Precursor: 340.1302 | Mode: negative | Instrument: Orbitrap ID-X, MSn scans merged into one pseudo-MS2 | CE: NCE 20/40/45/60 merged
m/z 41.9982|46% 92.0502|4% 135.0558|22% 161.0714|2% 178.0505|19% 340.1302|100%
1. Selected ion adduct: [M-H]-
2. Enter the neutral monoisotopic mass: 341.1376
3. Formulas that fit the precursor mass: C18H19N3O4 (-0.2 ppm), C13H28ClN3OS2 (+3.6 ppm), C19H15N7 (-4.2 ppm), C18H22ClF2NO (+4.9 ppm); 29 CHNOPSFCl formulas within 5 ppm
4. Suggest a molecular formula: C18H19N3O4
5. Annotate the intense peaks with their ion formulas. 178.0505 C9H8NO3-, 135.0558 C7H7N2O-, 92.0502 C6H6N-, 41.9982 CNO-
6. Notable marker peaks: 41.9982 = cyanate
7. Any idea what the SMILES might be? C(CNC(=O)c1ccc(C)nc1)NC(=O)c1ccc2c(c1)OCCO2
